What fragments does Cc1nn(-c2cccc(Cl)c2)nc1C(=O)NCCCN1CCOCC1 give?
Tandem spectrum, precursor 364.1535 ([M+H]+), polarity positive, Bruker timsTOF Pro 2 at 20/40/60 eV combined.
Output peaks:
ions <- data.frame(mz = c(220.0279, 364.1542, 277.0855, 219.0438, 151.0068, 111.0005, 123.0003),
  intensity = c(100, 55, 32, 10, 8, 5, 3))
